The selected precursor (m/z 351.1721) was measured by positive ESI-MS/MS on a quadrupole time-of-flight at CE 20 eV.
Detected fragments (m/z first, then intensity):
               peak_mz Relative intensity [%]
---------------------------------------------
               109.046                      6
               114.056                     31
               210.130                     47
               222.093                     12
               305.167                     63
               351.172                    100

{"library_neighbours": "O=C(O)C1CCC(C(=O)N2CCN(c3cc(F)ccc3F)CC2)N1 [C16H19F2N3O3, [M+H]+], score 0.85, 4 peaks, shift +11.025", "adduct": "[M+H]+", "formula": "C18H23FN2O4", "diagnostic_ions": "109.046 = fluorobenzyl", "rdbe": "8", "groups": "carboxylic acid; amide; secondary amine; benzene ring; piperidine; pyrrolidine; aryl fluoride", "smiles": "O=C(O)C1CCC(C(=O)N2CCC(OCc3ccc(F)cc3)CC2)N1"}
